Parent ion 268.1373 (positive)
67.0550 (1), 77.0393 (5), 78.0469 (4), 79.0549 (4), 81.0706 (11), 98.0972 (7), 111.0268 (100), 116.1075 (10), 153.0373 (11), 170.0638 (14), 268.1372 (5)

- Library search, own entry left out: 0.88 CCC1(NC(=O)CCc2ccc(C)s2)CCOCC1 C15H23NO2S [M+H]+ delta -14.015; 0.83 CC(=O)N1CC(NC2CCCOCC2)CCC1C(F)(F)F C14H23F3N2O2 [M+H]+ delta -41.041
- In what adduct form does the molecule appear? [M+H]+
- Which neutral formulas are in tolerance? C12H15F2N5 (+1.8 ppm), C14H21NO2S (+2.7 ppm), C11H19F2NO4 (+6.8 ppm); 11 CHNOPSFCl formulas within 10 ppm
- Formula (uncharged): C14H21NO2S
- Report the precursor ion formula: C14H22NO2S+
- Key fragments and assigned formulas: 170.0638 C8H12NOS+; 153.0373 C8H9OS+; 116.1075 C6H14NO+; 111.0268 C6H7S+; 98.0972 C6H12N+; 81.0706 C6H9+; 79.0549 C6H7+; 77.0393 C6H5+
- Structure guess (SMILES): C1(CO)(NC(=O)CCc2ccc(C)s2)CCCC1
- What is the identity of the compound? N-[1-(hydroxymethyl)cyclopentyl]-3-(5-methylthiophen-2-yl)propanamide
- MS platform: Bruker timsTOF Pro 2
- Collision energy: 20/40/60 eV combined
- CCS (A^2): 158.9
